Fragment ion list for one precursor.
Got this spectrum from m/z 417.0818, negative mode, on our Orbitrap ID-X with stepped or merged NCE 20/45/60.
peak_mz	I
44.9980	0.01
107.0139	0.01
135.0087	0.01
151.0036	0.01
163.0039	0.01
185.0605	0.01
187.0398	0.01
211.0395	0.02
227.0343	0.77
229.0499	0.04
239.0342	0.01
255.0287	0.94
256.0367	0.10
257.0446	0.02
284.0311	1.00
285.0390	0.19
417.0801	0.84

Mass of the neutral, [M-H]- basis: 417.0818 + 1.0073 = 418.0891 Da
Mass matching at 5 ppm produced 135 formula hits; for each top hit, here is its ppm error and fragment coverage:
C21H19FO6S +1.0 ppm, 100%
C13H15FN6O9 +1.5 ppm, 100%
C20H18O10 -2.2 ppm, 100%
Parsimony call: C20H18O10 (-2.2 ppm, RDBE 12) beats C21H19FO6S, which covers the fragments equally but needs more heteroatom kinds.
Going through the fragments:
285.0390 C15H9O6-, loss of an anhydropentose (C5H8O4)
284.0311 C15H8O6-, loss of C5H9O4
256.0367 C14H8O5-, loss of C6H9O5
255.0287 C14H7O5-, loss of C6H10O5
Which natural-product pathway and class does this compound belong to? Shikimates and Phenylpropanoids; Flavonoids; Flavonols
Known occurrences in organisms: Rosa gallica, Rosa chinensis
Formula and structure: C20H18O10; O=c1c(OC2OCC(O)C(O)C2O)c(-c2ccc(O)cc2)oc2cc(O)cc(O)c12
